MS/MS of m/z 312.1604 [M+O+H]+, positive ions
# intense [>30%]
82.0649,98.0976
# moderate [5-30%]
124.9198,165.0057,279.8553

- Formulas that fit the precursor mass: C16H22FNO3 (-0.6 ppm), C11H26ClN5S (-5.2 ppm), C12H18FN7O (+8.5 ppm); 17 CHNOPSFCl formulas within 10 ppm
- Write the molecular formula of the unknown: C16H22FNO3
- What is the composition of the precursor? C16H23FNO4+
- Assign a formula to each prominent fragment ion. 98.0976 C6H12N+, 82.0649 C5H8N+
- From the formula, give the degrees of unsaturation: 6
- What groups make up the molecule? carboxylic acid; alcohol; tertiary amine; benzene ring; piperidine; aryl fluoride
- Proposed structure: CC(O)(CN1CCC(Cc2ccc(F)cc2)CC1)C(=O)O
- MS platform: Bruker timsTOF Pro 2
- Energy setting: 60 eV
- CCS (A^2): 144.4
